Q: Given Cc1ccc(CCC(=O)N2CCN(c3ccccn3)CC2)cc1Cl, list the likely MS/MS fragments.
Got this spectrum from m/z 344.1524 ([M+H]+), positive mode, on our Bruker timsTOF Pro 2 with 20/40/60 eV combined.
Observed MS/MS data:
78.0349:6,91.0549:2,95.0614:3,103.0548:5,115.0550:5,117.0707:6,121.0770:76,139.0318:35,147.0924:5,153.0473:15,164.1192:61,224.0851:2,344.1532:100
